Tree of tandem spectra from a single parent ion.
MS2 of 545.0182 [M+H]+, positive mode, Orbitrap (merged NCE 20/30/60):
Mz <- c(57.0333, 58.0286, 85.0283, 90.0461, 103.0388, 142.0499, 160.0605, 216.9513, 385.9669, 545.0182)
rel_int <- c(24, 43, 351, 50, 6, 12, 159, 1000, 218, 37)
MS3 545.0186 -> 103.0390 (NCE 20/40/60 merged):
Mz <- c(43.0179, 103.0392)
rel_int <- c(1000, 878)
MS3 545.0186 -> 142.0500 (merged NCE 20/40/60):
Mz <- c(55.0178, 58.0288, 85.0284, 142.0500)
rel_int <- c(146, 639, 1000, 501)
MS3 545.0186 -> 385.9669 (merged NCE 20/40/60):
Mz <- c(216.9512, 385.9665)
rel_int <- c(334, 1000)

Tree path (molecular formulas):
C18H19ClIN6O4+ -(C14H12ClIN6O)-> C4H7O3+
C18H19ClIN6O4+ -(C12H11ClIN5O)-> C6H8NO3+
Question: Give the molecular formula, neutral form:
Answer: C18H18ClIN6O4
Question: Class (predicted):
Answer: Nucleosides, nucleotides, and analogues > Purine nucleosides
Question: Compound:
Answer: 2-Cl-IB-Meca
Question: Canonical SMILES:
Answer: CNC(=O)C1OC(n2cnc3c(NCc4cccc(I)c4)nc(Cl)nc32)C(O)C1O
